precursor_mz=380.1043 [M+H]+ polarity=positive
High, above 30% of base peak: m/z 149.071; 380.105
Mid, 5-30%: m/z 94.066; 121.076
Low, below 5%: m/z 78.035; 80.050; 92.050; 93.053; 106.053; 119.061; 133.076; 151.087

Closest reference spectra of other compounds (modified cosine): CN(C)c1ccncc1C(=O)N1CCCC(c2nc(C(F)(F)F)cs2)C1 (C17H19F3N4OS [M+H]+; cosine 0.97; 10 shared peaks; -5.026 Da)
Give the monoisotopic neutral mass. 379.0967
Neutral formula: C17H19Cl2N5O
Annotate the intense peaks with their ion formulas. 149.071 C8H9N2O+, 121.076 C7H9N2+, 92.050 C6H6N+
Functional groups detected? amide, pyridine, piperazine, aryl chloride
Output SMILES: CN(C)c1ccncc1C(=O)N1CCN(c2ncc(Cl)cc2Cl)CC1
Instrument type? Bruker timsTOF Pro 2
CE: 20/40/60 eV combined
Collision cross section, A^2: 192.8
